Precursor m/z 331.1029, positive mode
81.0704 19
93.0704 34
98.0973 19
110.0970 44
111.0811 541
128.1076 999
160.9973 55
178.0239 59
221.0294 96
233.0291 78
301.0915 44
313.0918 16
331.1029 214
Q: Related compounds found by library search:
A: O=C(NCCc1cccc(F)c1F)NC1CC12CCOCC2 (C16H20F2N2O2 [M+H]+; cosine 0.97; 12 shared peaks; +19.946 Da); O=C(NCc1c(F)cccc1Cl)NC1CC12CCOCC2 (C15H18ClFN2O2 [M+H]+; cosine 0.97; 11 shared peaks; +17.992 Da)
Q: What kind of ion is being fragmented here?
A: [M+H]+
Q: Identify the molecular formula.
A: C15H17ClF2N2O2
Q: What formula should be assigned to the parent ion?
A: C15H18ClF2N2O2+
Q: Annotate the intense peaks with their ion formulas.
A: 233.0291 C9H8ClF2N2O+; 221.0294 C8H8ClF2N2O+; 178.0239 C7H7ClF2N+; 128.1076 C7H14NO+; 111.0811 C7H11O+
Q: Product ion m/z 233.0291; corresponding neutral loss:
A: C6H10O
Q: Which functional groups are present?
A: urea, benzene ring, aryl fluoride, aryl chloride
Q: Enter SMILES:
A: C(NC(=O)NC1CC12CCOCC2)c1cc(F)c(Cl)cc1F
Q: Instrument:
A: Bruker timsTOF Pro 2
Q: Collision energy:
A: 20 eV
Q: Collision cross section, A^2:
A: 170.7
